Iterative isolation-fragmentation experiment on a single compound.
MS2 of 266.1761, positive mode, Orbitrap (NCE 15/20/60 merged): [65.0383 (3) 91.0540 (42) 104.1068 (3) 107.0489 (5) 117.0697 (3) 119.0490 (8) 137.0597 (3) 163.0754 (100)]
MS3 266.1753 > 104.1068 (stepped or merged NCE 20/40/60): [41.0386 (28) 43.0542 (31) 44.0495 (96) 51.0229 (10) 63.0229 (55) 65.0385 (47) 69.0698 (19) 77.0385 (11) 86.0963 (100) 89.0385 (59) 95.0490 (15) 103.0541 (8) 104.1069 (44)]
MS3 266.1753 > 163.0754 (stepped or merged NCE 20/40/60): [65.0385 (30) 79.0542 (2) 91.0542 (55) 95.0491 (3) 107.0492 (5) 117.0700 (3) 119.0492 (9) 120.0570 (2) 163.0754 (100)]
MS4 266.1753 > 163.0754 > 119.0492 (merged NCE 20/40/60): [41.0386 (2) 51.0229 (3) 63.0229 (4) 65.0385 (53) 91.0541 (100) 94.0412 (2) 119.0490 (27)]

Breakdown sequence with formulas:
C15H24NO3+ -(C10H10O2)-> C5H14NO+
C15H24NO3+ -(C5H13NO)-> C10H11O2+ -(C2H4O)-> C8H7O+
1. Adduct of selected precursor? [M+H]+
2. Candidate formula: C15H23NO3
3. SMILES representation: CC(NCC(O)C(C)C)c1ccc2c(c1)OCCO2
